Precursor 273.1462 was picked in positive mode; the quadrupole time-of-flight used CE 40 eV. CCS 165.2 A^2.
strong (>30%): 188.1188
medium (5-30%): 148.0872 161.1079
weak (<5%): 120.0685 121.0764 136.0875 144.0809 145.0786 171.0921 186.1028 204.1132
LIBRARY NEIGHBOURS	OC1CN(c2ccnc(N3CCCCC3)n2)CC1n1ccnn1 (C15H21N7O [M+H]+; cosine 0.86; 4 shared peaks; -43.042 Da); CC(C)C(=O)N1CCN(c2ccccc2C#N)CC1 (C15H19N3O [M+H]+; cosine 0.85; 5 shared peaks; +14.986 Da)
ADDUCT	[M+H]+
FORMULA	C13H16N6O
SMILES	OC1CN(c2cc(C3CC3)ncn2)CC1n1ccnn1
NAME	rac-(3R,4R)-1-(6-cyclopropylpyrimidin-4-yl)-4-(1H-1,2,3-triazol-1-yl)pyrrolidin-3-ol
